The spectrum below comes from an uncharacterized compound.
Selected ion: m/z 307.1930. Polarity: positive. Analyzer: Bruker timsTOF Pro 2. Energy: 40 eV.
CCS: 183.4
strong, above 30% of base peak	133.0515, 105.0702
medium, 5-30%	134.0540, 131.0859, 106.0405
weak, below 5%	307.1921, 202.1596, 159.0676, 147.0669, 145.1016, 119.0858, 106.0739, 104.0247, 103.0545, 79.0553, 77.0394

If [M+H]+ is correct, the neutral compound is 307.1930 - 1.0073 = 306.1857 Da.
For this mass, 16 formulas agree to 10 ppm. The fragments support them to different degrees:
C16H23FN4O +0.4 ppm, 94%
C18H27ClN2 -1.8 ppm, 37%
C19H22N4 +4.2 ppm, 93%
C16H26N4S -6.8 ppm, 93%
Parsimony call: C19H22N4 (+4.2 ppm, RDBE 11) beats C16H23FN4O, which covers the fragments equally but needs more heteroatom kinds.
Proposed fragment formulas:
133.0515 C6H5N4+, loss of C13H18
131.0859 C10H11+, loss of C9H12N4
119.0858 C9H11+, loss of C10H12N4
106.0405 C5H4N3+, loss of C14H19N
105.0702 C8H9+, loss of C11H14N4
Suggested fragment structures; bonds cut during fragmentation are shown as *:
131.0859 *C(*)CCc1ccc(C)cc1
119.0858 *CCc1ccc(C)cc1
106.0405 *c1cnc(C#N)cn1
105.0702 *Cc1ccc(C)cc1
We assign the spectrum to 5-{4-[2-(4-methylphenyl)ethyl]piperidin-1-yl}pyrazine-2-carbonitrile, formula C19H22N4, SMILES Cc1ccc(CCC2CCN(c3cnc(C#N)cn3)CC2)cc1.
